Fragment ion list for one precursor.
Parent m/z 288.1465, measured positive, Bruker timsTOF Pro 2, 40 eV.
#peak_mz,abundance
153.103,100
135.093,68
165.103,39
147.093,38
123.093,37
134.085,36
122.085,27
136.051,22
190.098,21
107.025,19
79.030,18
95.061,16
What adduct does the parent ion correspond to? [M+H]+. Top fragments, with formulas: 165.103 C9H13N2O+; 153.103 C8H13N2O+; 147.093 C9H11N2+; 136.051 C6H6N3O+; 135.093 C8H11N2+; 134.085 C8H10N2+; 123.093 C7H11N2+; 122.085 C7H10N2+. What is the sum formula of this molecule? C14H17N5O2. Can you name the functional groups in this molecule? amide, imidazole, pyrimidine. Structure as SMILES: Cn1ccnc1C1OCCC1CNC(=O)c1ccncn1.
